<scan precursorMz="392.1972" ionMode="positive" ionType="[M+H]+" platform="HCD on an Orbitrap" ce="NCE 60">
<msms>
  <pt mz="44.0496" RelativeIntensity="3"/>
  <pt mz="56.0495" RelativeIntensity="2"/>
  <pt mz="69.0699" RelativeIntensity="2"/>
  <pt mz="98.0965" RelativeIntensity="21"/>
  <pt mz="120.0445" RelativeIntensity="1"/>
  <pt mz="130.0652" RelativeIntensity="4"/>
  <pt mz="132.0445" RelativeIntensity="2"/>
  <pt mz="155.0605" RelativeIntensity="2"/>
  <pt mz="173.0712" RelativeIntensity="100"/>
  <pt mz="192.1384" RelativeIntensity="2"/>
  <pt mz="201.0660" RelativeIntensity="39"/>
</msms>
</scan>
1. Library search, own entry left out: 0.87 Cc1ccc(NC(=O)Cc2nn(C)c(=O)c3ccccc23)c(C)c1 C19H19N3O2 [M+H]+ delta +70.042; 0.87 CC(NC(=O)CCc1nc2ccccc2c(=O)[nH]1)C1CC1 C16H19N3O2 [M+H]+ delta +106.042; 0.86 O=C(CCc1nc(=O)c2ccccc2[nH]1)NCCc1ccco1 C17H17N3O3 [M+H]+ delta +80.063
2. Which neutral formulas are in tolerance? C23H25N3O3 (+0.8 ppm), C16H25N9OS (-0.9 ppm), C11H25F4N9S (+2.4 ppm), C13H31F2N5O2S2 (+3.1 ppm); 39 CHNOPSFCl formulas within 5 ppm
3. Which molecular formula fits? C23H25N3O3
4. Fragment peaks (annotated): 201.0660 C11H9N2O2+, 173.0712 C10H9N2O+, 98.0965 C6H12N+
5. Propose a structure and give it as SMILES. c1ccc(OCC2CCN(C(=O)CCc3nc4ccccc4c(=O)[nH]3)CC2)cc1
